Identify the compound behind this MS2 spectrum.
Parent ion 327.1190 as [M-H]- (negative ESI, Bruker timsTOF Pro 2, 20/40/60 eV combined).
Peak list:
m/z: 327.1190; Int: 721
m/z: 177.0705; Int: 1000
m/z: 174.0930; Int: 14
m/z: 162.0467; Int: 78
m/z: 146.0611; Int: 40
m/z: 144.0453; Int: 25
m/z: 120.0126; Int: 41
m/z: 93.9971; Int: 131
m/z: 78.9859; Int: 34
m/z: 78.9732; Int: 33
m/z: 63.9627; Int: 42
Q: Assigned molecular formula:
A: C15H21FN2O3S
Q: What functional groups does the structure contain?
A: amide; sulfonamide; benzene ring; piperidine; aryl fluoride
Q: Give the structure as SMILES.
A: O=S(C)(=O)NC1CCN(C(=O)CCc2ccccc2F)CC1
Q: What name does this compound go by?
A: N-{1-[3-(2-fluorophenyl)propanoyl]piperidin-4-yl}methanesulfonamide
